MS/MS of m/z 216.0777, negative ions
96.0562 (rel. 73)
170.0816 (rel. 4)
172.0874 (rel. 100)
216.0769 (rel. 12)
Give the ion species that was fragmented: [M-H]-
Monoisotopic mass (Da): 217.0851
Top-ranked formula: C11H11N3O2
Which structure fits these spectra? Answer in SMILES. Cc1nc(C)n(-c2ccc(C(=O)O)cc2)n1
Instrument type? Orbitrap ID-X
CE: NCE 20/30/60 merged
